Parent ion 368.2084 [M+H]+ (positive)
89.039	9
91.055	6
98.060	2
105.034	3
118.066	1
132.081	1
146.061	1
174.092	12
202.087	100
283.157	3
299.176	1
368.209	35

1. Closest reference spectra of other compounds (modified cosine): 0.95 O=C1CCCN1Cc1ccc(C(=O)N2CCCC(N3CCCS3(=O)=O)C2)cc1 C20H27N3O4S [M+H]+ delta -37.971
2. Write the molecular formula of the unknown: C20H25N5O2
3. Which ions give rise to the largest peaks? 202.087 C12H12NO2+, 174.092 C11H12NO+, 91.055 C7H7+, 89.039 C7H5+
4. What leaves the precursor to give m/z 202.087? C8H14N4
5. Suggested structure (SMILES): O=C1CCCN1Cc1ccc(C(=O)N2CCC(Cn3cncn3)CC2)cc1
6. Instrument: Bruker timsTOF Pro 2
7. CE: 20/40/60 eV combined
8. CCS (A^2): 182.4
